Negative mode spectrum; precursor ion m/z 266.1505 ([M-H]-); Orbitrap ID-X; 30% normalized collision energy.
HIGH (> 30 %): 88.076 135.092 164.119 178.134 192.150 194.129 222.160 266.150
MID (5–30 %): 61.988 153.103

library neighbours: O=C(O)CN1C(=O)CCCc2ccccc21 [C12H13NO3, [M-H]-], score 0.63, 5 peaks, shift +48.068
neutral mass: 267.1583
formula: C13H21N3O3
precursor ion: C13H20N3O3-
fragments: 222.160 C12H20N3O-; 194.129 C10H16N3O-; 192.150 C11H18N3-; 178.134 C10H16N3-; 164.119 C9H14N3-; 153.103 C8H13N2O-; 135.092 C8H11N2-; 88.076 C4H10NO-
groups: carboxylic acid; alcohol; pyrimidine
smiles: CCN(CCO)c1cc(C(C)(C)C)nc(C(=O)O)n1
